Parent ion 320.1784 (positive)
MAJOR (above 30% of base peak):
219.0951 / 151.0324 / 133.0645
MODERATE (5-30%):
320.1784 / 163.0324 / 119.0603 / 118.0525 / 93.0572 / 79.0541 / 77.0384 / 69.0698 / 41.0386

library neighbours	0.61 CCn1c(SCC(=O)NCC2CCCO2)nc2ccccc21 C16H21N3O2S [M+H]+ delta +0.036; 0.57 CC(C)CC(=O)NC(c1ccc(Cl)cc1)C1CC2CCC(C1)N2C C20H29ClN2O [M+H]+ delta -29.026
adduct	[M+H]+
formula	C17H25N3OS
diagnostic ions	77.0384 = phenyl
smiles	CCCCC(=O)NC(=S)Nc1ccccc1N1CCCCC1
instrument	Orbitrap ID-X, MSn scans merged into one pseudo-MS2
collision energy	merged NCE 20/30/40/60
